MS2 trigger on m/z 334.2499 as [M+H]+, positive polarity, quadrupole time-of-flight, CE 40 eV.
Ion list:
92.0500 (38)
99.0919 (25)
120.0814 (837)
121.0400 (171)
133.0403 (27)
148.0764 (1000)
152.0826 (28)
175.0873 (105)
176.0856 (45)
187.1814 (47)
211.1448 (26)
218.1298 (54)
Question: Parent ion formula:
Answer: C19H32N3O2+
Question: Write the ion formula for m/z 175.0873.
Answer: C10H11N2O+
Question: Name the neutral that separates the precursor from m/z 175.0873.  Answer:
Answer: C9H21NO
Question: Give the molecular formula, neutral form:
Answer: C19H31N3O2
Question: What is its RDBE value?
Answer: 6
Question: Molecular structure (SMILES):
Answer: CC(C)(C)C(O)CN1CCN(C(=O)CCCc2ccccn2)CC1
